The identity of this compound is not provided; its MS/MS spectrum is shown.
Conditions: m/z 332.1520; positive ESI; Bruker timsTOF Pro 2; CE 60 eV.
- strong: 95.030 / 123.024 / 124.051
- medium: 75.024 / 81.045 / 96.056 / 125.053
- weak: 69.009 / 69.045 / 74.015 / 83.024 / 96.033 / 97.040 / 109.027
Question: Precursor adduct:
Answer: [M+H]+
Question: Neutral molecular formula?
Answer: C16H18FN5O2
Question: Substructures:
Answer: amide; urea; benzene ring; piperazine; pyrazole; aryl fluoride
Question: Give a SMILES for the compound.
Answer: N(C(=O)N1CCN(C(=O)c2ccc(F)cc2)CC1)c1ccnn1C
